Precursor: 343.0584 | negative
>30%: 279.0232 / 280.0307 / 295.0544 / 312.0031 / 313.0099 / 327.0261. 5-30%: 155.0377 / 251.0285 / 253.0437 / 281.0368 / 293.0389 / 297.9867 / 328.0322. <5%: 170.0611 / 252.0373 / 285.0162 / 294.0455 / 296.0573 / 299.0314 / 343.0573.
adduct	[M-H]-
candidate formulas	C17H16N2O2S2 (+1.0 ppm), C14H17O8P (-1.2 ppm), C16H21ClO2S2 (-4.3 ppm), C10H19ClFN4O2PS (+5.2 ppm); 118 CHNOPSFCl formulas within 10 ppm
formula	C17H16N2O2S2
fragments	327.0261 C16H11N2O2S2-; 313.0099 C15H9N2O2S2-; 312.0031 C15H8N2O2S2-; 295.0544 C16H11N2O2S-; 280.0307 C15H8N2O2S-; 279.0232 C15H7N2O2S-; 253.0437 C14H9N2OS-; 251.0285 C14H7N2OS-
smiles	COc1ccc(C=C(C)c2nc3sccc3c(=O)[nH]2)cc1SC
instrument	Bruker timsTOF Pro 2
collision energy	40 eV
ccs	191.5
